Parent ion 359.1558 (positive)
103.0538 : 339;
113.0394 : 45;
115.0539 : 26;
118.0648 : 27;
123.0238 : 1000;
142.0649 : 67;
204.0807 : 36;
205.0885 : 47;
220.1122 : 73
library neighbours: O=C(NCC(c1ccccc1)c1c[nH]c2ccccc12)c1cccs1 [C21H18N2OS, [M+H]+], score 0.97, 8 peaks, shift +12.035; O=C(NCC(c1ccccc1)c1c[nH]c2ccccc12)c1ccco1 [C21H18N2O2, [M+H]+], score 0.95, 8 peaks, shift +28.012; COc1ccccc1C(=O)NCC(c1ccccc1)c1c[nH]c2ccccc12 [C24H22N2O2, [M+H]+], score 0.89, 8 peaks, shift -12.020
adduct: [M+H]+
neutral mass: 358.1481
formula: C23H19FN2O
fragments: 220.1122 C16H14N+; 205.0885 C15H11N+; 142.0649 C10H8N+; 123.0238 C7H4FO+; 103.0538 C8H7+
smiles: O=C(NCC(c1ccccc1)c1c[nH]c2ccccc12)c1ccc(F)cc1
instrument: Orbitrap ID-X
collision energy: NCE 60%
